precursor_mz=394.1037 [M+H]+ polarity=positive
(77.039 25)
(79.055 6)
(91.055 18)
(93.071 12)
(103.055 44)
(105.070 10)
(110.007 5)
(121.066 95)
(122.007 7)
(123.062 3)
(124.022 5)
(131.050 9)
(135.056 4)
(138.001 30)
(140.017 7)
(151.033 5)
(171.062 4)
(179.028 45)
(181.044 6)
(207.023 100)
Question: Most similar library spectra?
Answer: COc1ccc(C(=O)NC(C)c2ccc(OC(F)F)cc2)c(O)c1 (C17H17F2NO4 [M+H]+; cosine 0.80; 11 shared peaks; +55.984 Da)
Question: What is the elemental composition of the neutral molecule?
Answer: C18H17F2N3O3S
Question: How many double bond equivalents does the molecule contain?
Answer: 11
Question: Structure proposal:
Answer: Cc1c(C(=O)NCCc2ccc(OC(F)F)cc2)sc2ncn(C)c(=O)c12
Question: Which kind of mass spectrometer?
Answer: Bruker timsTOF Pro 2
Question: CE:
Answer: 60 eV
Question: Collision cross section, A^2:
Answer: 184.7
